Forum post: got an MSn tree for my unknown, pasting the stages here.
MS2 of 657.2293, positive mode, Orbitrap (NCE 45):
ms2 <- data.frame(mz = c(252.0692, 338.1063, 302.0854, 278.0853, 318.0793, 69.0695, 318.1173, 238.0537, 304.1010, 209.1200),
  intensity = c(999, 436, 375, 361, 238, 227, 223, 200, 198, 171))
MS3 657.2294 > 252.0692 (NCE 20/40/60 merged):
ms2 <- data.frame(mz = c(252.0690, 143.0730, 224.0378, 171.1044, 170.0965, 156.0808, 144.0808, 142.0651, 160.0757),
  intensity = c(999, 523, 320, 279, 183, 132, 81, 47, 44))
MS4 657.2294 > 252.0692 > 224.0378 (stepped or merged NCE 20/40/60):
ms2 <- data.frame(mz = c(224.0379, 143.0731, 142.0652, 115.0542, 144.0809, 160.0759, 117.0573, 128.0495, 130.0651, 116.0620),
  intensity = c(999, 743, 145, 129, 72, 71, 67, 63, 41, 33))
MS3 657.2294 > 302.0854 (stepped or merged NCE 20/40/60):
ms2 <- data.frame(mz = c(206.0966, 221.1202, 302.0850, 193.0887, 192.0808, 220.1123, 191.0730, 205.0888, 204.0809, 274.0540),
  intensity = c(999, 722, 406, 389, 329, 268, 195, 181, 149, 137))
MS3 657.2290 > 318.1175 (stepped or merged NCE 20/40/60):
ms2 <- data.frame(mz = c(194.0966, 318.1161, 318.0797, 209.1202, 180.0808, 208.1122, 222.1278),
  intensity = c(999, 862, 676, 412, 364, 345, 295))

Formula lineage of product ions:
C33H41N2O8S2+ -(C21H27NO5S)-> C12H14NO3S+ -(C2H4)-> C10H10NO3S+
C33H41N2O8S2+ -(C17H25NO5S)-> C16H16NO3S+
{"adduct": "[M]+", "formula": "C33H41N2O8S2+", "smiles": "CCN1C(=CC=CC=CC2=[N+](CCCCCC(=O)O)c3ccc(S(=O)(=O)O)cc3C2(C)C)C(C)(C)c2cc(S(=O)(=O)O)ccc21"}
